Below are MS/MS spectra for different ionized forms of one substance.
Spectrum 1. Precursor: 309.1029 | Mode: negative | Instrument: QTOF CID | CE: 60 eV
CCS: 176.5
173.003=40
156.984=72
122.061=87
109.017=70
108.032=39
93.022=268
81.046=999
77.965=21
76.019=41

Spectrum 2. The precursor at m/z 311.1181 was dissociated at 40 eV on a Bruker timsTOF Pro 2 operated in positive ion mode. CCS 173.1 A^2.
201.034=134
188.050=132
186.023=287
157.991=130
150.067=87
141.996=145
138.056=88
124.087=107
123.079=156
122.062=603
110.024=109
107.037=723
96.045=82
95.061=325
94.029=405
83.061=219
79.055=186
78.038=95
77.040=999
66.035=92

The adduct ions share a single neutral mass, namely 310.1102 from 309.1029 as [M-H]-; 310.1108 from 311.1181 as [M+H]+.
What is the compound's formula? C13H18N4O3S. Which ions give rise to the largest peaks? from the [M-H]- precursor, 173.003 C5H5N2O3S-; 122.061 C7H8NO-; 81.046 C4H5N2-; 76.019 C5H2N-. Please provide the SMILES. S(=O)(=O)(NCCn1cc(C)cn1)c1ccc(OCC)nc1.
